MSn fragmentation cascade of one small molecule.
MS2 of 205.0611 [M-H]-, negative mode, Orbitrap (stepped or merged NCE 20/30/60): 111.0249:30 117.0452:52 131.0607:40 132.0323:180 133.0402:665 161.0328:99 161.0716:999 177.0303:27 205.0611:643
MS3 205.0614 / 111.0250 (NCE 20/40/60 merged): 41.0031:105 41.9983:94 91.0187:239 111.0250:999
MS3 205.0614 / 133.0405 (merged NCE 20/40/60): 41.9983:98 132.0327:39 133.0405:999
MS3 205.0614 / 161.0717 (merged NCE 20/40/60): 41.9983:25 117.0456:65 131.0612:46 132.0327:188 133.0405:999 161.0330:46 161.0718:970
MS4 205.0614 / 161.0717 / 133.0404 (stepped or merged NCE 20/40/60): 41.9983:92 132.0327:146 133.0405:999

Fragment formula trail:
C10H9N2O3-, minus C3H4O2 gives C7H5N2O-
C10H9N2O3-, minus CO2 gives C9H9N2O-, minus C2H4 gives C7H5N2O-
Q: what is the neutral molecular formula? C10H10N2O3. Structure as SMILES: CCn1c(=O)[nH]c2ccc(C(=O)O)cc21.
